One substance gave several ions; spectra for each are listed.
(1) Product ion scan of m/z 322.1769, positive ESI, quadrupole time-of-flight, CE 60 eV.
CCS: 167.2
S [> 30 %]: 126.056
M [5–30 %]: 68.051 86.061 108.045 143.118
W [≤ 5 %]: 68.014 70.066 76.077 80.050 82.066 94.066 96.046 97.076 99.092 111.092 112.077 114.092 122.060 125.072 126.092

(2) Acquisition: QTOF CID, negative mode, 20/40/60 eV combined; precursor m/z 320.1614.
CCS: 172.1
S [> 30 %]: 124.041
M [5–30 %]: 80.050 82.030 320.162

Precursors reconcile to 321.1696 from 322.1769 as [M+H]+; 321.1687 from 320.1614 as [M-H]-.
formula: C16H23N3O4
fragments: from the [M-H]- precursor, 124.041 C6H6NO2-, 82.030 C4H4NO-, 80.050 C5H6N-
smiles: c1(C)cc(O)cc(=O)n1CCC(=O)N1CC2OCCN(C)C2C1
